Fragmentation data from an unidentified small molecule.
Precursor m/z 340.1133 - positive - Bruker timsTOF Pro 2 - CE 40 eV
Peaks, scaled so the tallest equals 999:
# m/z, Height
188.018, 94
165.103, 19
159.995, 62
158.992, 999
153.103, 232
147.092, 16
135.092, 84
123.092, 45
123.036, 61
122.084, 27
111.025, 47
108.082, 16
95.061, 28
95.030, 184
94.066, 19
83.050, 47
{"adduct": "[M+H]+", "formula": "C15H18FN3O3S", "smiles": "c1(F)ccccc1S(=O)(=O)NCC1CCOC1c1cnn(C)c1", "name": "rac-2-fluoro-N-{[(2R,3S)-2-(1-methyl-1H-pyrazol-4-yl)oxolan-3-yl]methyl}benzene-1-sulfonamide"}
